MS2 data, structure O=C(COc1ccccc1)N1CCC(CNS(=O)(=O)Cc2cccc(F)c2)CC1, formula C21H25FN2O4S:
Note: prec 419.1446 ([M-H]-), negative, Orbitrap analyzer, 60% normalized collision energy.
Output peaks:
│ Peak m/z │ Int. │
│ 61.970 │ 3 │
│ 63.962 │ 82 │
│ 64.970 │ 100 │
│ 91.980 │ 37 │
│ 93.034 │ 24 │
│ 111.092 │ 57 │
│ 175.054 │ 39 │
│ 285.106 │ 3 │
